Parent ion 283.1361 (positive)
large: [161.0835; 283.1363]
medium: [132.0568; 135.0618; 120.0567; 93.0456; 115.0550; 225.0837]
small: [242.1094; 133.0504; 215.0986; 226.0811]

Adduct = [M+H]+
Formula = C16H15FN4
Smiles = Cc1nc(N2CCc3cccc(F)c3C2)c2cc[nH]c2n1
Instrument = Bruker timsTOF Pro 2
Collision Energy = 40 eV
Ccs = 164.8
